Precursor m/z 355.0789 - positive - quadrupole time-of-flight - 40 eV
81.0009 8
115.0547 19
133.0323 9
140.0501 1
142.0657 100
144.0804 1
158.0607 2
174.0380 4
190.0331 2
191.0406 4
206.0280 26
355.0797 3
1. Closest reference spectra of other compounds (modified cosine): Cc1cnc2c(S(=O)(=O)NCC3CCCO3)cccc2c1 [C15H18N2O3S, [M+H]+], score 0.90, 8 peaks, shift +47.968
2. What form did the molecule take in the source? [M+H]+
3. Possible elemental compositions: C15H15F5O2S (+0.9 ppm), C15H18N2O4S2 (+2.3 ppm), C11H19Cl2F3N2O3 (-2.4 ppm), C9H21Cl2FN4O3S (+5.9 ppm); 138 CHNOPSFCl formulas within 10 ppm
4. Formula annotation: C15H18N2O4S2
5. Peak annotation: 206.0280 C10H8NO2S+, 142.0657 C10H8N+, 133.0323 C5H9O2S+, 81.0009 CH5O2S+
6. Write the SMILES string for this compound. Cc1cnc2c(S(=O)(=O)NCC3(S(C)(=O)=O)CC3)cccc2c1
